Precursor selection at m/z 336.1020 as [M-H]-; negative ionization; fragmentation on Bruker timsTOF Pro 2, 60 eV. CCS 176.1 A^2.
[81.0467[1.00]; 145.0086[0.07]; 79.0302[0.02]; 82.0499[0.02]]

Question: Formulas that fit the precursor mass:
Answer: C13H21FNO6P (+0.7 ppm), C15H19N3O4S (-1.0 ppm), C12H20FN3O5S (-4.4 ppm); 68 CHNOPSFCl formulas within 10 ppm
Question: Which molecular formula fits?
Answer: C15H19N3O4S
Question: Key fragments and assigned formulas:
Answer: 145.0086 C4H5N2O2S-; 81.0467 C4H5N2-
Question: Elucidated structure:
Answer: CCN(C(Cc1ccccc1)C(=O)O)S(=O)(=O)c1cnn(C)c1
